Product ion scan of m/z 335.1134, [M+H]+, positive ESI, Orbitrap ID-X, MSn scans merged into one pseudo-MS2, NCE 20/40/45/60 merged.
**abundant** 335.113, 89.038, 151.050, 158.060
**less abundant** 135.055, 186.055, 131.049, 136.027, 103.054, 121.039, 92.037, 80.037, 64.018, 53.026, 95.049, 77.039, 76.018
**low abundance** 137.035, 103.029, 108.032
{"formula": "C18H14N4O3", "groups": "methoxy, benzene ring, pyridine", "smiles": "COc1ccc(-c2noc(-c3cc4ccccc4c(=O)n3C)n2)cn1"}
